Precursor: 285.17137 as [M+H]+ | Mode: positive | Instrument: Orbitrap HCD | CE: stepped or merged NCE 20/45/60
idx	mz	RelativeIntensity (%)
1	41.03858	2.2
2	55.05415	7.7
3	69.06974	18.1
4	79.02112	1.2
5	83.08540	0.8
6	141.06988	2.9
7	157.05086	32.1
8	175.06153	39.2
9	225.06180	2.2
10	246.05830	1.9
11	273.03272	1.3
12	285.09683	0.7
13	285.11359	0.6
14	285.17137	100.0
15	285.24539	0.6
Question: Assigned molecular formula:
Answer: C16H20N4O
Question: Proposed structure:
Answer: N#Cc1ncc2cc(CO)n(CCC3CCCCC3)c2n1
